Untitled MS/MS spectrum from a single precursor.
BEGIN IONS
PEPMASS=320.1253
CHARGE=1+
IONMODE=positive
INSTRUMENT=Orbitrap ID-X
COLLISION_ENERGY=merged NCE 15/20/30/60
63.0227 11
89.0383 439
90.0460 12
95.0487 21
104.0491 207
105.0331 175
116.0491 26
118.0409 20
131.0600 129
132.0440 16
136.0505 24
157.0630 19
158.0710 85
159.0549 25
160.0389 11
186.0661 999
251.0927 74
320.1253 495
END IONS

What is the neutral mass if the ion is [M+H]+? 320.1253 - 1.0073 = 319.1180 Da.
Neutral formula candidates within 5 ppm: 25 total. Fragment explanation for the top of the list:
C16H13N7O -0.4 ppm, 100%
C15H17N3O5 +3.8 ppm, 97%
C13H14FN7O2 -4.0 ppm, 100%
C15H17F4NO2 -4.8 ppm, 92%
Equal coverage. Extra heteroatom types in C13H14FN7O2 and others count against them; C16H13N7O stands (-0.4 ppm, RDBE 14).
Key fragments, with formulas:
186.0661 C10H8N3O+, loss of C6H6N4
158.0710 C9H8N3+, loss of C7H6N4O
105.0331 C7H5O+, loss of C9H9N7; benzoyl
104.0491 C7H6N+, loss of C9H8N6O
89.0383 C7H5+, loss of C9H9N7O
Compound: O=C(Nc1ccnc2ccnn12)c1ccc(Cn2cncn2)cc1; Formula: C16H13N7O
